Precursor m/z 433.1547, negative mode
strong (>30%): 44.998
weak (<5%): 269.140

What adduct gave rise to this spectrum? [M+HCOO]-
Mass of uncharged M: 388.1569
Formula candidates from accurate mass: C19H24N4O3S (-1.1 ppm), C15H27ClF2N2O5 (-3.0 ppm), C14H28O12 (-4.1 ppm); 53 CHNOPSFCl formulas within 5 ppm
What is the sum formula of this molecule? C19H24N4O3S
Functional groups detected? amide; sulfone; nitrile; pyridine; piperidine
Structure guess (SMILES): N#Cc1ccc(N2CCC(C(=O)N(C3CC3)C3CCS(=O)(=O)C3)CC2)nc1
Instrument: Orbitrap ID-X
Collision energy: NCE 20
